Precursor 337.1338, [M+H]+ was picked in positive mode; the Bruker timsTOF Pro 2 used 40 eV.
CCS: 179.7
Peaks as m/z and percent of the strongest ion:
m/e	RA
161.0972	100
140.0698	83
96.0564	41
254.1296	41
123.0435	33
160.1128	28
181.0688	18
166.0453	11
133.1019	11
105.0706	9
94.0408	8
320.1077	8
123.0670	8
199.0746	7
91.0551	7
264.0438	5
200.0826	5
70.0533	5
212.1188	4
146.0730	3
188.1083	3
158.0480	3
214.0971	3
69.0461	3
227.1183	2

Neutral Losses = H3N (ammonia) to 320.1077
Formula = C15H20N4O3S
Groups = amide, aniline nitrogen, sulfonamide, benzene ring, pyrazole
Smiles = Cn1cc(NS(=O)(=O)c2ccc(C(C)(C)C)cc2)c(C(N)=O)n1
